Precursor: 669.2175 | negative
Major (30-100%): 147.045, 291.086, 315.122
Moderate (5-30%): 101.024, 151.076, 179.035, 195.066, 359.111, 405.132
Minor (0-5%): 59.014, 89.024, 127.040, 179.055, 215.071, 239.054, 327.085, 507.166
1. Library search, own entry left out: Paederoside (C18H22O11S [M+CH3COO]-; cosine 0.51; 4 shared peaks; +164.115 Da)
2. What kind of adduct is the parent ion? [M-H]-
3. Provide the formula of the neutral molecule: C34H38O14
4. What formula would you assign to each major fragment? 405.132 C24H21O6-; 359.111 C19H19O7-; 315.122 C18H19O5-; 291.086 C15H15O6-; 195.066 C10H11O4-; 179.035 C9H7O4-; 147.045 C9H7O2-; 101.024 C4H5O3-
5. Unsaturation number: 16
6. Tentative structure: O(C)C(=O)C1=COC(OC2OC(CO)C(O)C(O)C2O)C(=CCOC(=O)C=Cc2ccccc2)C1CC(=O)OCCc1ccc(O)cc1
7. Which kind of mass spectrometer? Orbitrap ID-X
8. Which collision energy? NCE 20
